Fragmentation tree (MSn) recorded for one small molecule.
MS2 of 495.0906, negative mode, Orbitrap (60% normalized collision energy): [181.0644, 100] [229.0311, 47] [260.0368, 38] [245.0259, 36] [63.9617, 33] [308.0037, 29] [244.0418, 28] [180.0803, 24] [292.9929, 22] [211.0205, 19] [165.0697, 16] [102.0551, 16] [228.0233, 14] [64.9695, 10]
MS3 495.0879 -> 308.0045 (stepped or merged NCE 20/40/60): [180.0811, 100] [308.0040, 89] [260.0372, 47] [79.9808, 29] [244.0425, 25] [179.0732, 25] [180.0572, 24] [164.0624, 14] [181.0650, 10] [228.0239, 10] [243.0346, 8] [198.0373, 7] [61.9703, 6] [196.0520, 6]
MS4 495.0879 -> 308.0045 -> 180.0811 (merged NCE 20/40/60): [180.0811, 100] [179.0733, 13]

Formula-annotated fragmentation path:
C21H23N2O8S2- -(C8H13NO4)-> C13H10NO4S2-
{"adduct": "[M-H]-", "formula": "C21H24N2O8S2", "smiles": "CCC(NS(=O)(=O)c1ccc2c(c1)Cc1cc(S(=O)(=O)NC(CC)C(=O)O)ccc1-2)C(=O)O"}
